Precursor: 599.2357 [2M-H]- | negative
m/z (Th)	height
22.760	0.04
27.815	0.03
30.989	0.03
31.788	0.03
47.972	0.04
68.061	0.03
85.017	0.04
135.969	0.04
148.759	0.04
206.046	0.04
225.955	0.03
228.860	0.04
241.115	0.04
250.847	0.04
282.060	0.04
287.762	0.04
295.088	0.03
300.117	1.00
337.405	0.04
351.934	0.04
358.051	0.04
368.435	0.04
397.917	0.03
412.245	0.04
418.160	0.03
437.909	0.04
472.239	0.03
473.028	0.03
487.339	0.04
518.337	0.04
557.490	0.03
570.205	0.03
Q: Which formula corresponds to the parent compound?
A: C15H16N4O3
Q: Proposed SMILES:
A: CC(C)C(=O)Nc1ccc(NC(=O)c2ccc(=O)[nH]n2)cc1
Q: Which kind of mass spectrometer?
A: Bruker timsTOF Pro 2
Q: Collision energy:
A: 20/40/60 eV combined
Q: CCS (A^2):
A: 240.7
